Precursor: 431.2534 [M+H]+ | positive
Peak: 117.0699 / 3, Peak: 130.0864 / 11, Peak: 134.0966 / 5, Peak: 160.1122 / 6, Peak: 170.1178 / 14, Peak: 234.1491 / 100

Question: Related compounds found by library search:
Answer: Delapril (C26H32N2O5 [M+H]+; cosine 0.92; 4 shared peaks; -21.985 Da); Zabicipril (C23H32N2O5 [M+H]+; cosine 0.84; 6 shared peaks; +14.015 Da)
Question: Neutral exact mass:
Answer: 430.2468
Question: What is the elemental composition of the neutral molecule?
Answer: C24H34N2O5
Question: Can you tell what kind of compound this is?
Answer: Amino acids, peptides, and analogues
Question: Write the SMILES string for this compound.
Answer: CCOC(=O)C(CCc1ccccc1)NC(C)C(=O)N1C(C(=O)O)CC2CCCCC21
Question: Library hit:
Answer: trandolapril
Question: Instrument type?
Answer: Orbitrap ID-X
Question: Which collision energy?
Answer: NCE 30
